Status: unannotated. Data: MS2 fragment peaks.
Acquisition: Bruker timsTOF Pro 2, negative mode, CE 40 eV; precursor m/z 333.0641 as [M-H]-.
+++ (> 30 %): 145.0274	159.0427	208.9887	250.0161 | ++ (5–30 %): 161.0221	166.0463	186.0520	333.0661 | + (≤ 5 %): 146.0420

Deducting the [M-H]- adduct from the precursor gives 333.0641 + 1.0073 = 334.0714 Da.
Formula: C12H13F3N4O2S, +0.7 ppm, RDBE 7 (one of 97 candidates at 10 ppm).
Proposed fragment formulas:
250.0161 C9H7F3NO2S-, loss of C3H5N3
208.9887 C7H4F3O2S-, loss of C5H8N4
145.0274 C7H4F3-, loss of C5H8N4O2S
Substructure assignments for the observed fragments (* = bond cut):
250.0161 *C(C)NS(=O)(=O)c1ccc(C(F)(F)F)cc1
208.9887 *S(=O)(=O)c1ccc(C(F)(F)F)cc1
145.0274 *c1ccc(C(F)(F)F)cc1
We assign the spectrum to N-[1-(4-methyl-4H-1,2,4-triazol-3-yl)ethyl]-4-(trifluoromethyl)benzene-1-sulfonamide, formula C12H13F3N4O2S, SMILES CC(NS(=O)(=O)c1ccc(C(F)(F)F)cc1)c1nncn1C.
